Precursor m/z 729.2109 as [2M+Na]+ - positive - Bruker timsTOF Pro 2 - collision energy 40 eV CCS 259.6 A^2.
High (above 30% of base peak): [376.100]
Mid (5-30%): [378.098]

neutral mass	353.1106
formula	C17H18ClF2N3O
